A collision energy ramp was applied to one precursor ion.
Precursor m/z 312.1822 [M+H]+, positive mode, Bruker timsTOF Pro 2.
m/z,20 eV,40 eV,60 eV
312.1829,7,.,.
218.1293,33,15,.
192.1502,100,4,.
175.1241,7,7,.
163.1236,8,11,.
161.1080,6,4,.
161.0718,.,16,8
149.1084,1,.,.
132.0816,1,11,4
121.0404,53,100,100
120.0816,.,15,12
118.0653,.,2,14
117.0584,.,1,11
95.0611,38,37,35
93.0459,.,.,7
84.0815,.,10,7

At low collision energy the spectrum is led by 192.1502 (C11H18N3+); at high energy, 121.0404 (C6H5N2O+) takes over.
Interpreted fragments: 218.1293 C12H16N3O+, 192.1502 C11H18N3+, 163.1236 C10H15N2+, 161.0718 C9H9N2O+, 132.0816 C9H10N+, 121.0404 C6H5N2O+, 120.0816 C8H10N+, 118.0653 C8H8N+
Q: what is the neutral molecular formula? C17H21N5O
Structure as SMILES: CN1CCC(CNC(=O)Nc2ccncc2)C1c1cccnc1
